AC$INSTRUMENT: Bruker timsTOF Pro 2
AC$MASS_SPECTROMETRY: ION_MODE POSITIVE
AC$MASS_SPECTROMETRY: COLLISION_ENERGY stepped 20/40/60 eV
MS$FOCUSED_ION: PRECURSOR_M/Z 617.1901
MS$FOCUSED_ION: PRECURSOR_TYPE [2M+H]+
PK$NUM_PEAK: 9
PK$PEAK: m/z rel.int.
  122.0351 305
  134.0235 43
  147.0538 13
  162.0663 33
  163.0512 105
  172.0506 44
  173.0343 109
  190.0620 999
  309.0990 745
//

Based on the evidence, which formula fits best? C16H12N4O3
Which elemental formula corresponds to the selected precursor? C32H25N8O6+
For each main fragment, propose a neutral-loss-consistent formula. 309.0990 C16H13N4O3+; 190.0620 C9H8N3O2+; 173.0343 C9H5N2O2+; 172.0506 C9H6N3O+; 162.0663 C8H8N3O+
Give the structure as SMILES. N#Cc1cccc(OCc2ccoc2C(=O)Nc2cn[nH]c2)c1
